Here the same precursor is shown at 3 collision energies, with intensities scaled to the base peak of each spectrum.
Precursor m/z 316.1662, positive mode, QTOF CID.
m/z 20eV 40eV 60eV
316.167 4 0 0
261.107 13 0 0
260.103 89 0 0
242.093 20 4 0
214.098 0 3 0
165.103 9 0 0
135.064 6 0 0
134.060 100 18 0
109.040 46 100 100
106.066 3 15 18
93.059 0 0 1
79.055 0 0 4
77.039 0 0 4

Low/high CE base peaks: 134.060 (C8H8NO+) / 109.040 (C5H5N2O+).
ADDUCT: [M+H]+
FORMULA: C17H21N3O3
SMILES: Cc1ccc(NC(=O)c2cc(C)n(C(C)(C)C)n2)cc1C(=O)O
